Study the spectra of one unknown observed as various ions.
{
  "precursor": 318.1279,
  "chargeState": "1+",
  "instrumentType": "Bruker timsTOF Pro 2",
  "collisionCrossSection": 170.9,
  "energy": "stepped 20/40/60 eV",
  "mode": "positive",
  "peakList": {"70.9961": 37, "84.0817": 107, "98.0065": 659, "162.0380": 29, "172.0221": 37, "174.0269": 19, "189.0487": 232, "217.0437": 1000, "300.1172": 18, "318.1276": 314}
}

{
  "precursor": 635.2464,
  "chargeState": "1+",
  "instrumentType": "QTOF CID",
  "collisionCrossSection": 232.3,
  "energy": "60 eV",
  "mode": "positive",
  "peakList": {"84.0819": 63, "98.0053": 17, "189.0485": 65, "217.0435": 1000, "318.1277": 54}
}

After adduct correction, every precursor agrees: 317.1206 from 318.1279 as [M+H]+, 317.1196 from 635.2464 as [2M+H]+.
Suggest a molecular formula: C16H19N3O2S. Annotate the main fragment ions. from the [2M+H]+ precursor, 217.0435 C11H9N2OS+, 189.0485 C10H9N2S+, 84.0819 C5H10N+. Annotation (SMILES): O=C(c1cccc(NCc2cnsc2)c1)N1CCCC(O)C1. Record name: 1-(3-{[(1,2-thiazol-4-yl)methyl]amino}benzoyl)piperidin-3-ol.
